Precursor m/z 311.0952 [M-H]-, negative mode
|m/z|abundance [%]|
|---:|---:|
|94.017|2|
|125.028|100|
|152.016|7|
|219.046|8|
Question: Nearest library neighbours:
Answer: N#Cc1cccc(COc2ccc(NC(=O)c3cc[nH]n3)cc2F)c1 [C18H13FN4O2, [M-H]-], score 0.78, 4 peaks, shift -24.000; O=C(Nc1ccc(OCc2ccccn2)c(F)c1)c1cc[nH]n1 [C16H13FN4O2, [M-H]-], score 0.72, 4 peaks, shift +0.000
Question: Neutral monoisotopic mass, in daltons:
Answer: 312.1023
Question: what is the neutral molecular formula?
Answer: C16H13FN4O2
Question: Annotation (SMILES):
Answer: O=C(Nc1ccc(OCc2ccccn2)c(F)c1)c1cnc[nH]1
Question: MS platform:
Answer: Bruker timsTOF Pro 2
Question: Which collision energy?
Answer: 40 eV
Question: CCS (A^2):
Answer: 179.3
